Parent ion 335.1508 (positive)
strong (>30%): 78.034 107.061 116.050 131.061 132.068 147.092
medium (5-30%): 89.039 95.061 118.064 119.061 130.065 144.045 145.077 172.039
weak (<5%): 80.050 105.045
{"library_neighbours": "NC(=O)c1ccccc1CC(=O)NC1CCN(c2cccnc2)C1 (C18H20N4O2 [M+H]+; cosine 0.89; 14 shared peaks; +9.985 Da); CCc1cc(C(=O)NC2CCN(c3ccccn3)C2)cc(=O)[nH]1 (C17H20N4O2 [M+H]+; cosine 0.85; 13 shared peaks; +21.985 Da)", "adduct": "[M+H]+", "formula": "C19H18N4O2", "fragments": "132.068 C8H8N2+; 131.061 C8H7N2+; 116.050 C8H6N+; 107.061 C6H7N2+; 78.034 C5H4N+", "smiles": "O=C(NC1CCN(c2ccccn2)C1)c1coc(-c2ccccc2)n1", "instrument": "Bruker timsTOF Pro 2", "collision_energy": "60 eV", "ccs": "185.2"}
